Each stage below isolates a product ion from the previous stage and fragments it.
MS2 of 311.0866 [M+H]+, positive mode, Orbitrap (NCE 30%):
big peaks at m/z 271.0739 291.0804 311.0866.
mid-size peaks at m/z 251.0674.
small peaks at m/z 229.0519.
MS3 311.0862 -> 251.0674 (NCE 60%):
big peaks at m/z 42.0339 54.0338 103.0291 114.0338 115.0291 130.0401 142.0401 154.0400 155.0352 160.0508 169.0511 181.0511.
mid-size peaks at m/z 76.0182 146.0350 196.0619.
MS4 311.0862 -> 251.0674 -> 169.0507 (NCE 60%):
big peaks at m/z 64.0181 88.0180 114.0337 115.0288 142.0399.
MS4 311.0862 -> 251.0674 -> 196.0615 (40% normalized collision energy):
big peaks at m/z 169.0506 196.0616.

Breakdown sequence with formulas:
C12H10F3N6O+ -(F3H3)-> C12H7N6O+ -(C2HNO)-> C10H6N5+
Q: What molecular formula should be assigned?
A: C12H9F3N6O
Q: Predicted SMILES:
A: Cn1cc(NC(=O)c2ccc3nncn3c2)c(C(F)(F)F)n1
